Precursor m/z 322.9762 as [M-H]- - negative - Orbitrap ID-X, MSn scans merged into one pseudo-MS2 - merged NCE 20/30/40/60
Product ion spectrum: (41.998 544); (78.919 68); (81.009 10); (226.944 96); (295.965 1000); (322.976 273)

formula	C9H8BrF3N4O
precursor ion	C9H7BrF3N4O-
diagnostic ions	78.919 = bromide; 41.998 = cyanate
groups	amide; nitrile; pyrazole; trifluoromethyl; aryl bromide
smiles	Cc1c(Br)c(C(F)(F)F)nn1CC(=O)NCC#N
